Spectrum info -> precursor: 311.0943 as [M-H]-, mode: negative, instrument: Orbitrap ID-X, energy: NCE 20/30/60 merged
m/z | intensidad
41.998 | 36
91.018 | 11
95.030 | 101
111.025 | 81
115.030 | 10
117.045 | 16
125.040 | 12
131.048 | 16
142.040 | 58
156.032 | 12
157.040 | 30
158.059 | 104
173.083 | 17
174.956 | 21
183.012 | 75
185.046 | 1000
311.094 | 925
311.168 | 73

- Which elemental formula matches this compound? C16H13FN4O2
- Determine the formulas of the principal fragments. 185.046 C9H5N4O-; 158.059 C8H6N4-; 95.030 C6H4F-
- Propose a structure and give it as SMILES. COc1ccc(F)cc1C(=O)Nc1cccc(-c2ncn[nH]2)c1
